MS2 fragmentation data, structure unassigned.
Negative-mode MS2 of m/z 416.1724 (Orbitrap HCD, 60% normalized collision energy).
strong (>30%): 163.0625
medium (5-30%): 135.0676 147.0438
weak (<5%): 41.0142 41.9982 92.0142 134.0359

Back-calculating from [M-H]-, 416.1724 + 1.0073 yields a neutral mass of 417.1797 Da.
5 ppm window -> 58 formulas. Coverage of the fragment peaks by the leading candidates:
C15H27N7O5S +0.6 ppm, 100%
C23H23N5O3 -1.0 ppm, 100%
C18H24ClN9O +1.1 ppm, 100%
C17H24N9O2P +1.5 ppm, 100%
Equal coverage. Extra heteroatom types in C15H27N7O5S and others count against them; C23H23N5O3 stands (-1.0 ppm, RDBE 15).
Proposed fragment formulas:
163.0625 C7H7N4O-, loss of C16H15NO2
147.0438 C7H5N3O-, loss of C16H17N2O2
135.0676 C6H7N4-, loss of C17H15NO3
41.0142 CHN2-, loss of C22H21N3O3
Here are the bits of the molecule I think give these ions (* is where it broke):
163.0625 *NCc1nc(-c2ccco2)n[nH]1
147.0438 *Cc1nc(-c2ccco2)n[nH]1
What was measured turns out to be COc1ccc(C(NC(=O)NCc2nc(-c3ccco3)n[nH]2)c2ccc(C)cc2)cc1, i.e. C23H23N5O3.
